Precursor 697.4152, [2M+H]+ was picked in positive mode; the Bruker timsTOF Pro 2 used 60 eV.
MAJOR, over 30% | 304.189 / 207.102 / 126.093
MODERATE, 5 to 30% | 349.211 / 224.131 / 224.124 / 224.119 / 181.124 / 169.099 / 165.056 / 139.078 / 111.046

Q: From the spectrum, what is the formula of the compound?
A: C19H28N2O4
Q: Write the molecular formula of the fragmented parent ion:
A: C38H57N4O8+
Q: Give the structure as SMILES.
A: CCCOc1ccc(C(=O)NC2CCC(C(N)=O)CC2)cc1OCC
